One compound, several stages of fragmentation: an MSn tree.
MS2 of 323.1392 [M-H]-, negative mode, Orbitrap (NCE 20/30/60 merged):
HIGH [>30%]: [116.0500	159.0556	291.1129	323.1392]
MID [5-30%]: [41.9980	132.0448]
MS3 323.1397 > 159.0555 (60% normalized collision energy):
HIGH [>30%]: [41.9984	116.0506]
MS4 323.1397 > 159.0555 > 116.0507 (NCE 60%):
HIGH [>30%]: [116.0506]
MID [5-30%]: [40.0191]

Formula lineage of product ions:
C19H19N2O3- -(C10H12O2)-> C9H7N2O- -(CHNO)-> C8H6N-
{"formula": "C19H20N2O3", "smiles": "COc1cccc(C(CNC(=O)c2cc3ccccc3[nH]2)OC)c1"}
